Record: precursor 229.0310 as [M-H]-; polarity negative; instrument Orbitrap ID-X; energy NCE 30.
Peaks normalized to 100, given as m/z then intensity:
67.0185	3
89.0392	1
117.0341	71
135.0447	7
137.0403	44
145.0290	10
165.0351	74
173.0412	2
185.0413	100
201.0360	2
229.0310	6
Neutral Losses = CO2 (carbon dioxide) to 185.0413
Formula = C10H8F2O4
Smiles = O=C(O)C1Cc2ccc(OC(F)F)cc2O1
